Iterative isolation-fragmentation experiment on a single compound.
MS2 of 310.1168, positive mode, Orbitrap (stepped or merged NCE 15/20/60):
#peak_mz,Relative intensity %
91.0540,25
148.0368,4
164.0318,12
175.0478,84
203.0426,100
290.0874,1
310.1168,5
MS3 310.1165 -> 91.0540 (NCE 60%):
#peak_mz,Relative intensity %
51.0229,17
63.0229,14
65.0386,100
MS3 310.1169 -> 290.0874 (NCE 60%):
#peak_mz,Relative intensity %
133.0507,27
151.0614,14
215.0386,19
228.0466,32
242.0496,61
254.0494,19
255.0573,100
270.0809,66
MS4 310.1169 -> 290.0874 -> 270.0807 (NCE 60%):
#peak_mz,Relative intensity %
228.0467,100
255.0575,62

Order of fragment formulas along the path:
C15H15F3N3O+ -(C8H8F3N3O)-> C7H7+
Adduct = [M+H]+
Formula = C15H14F3N3O
Smiles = O=C(CNc1ccc(C(F)(F)F)cn1)NCc1ccccc1
